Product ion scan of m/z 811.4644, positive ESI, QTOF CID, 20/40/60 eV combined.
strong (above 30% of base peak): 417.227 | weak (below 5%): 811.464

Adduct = [2M+Na]+
Neutral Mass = 394.2369
Formula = C23H30N4O2
Fragments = 417.227 C23H30N4NaO2+
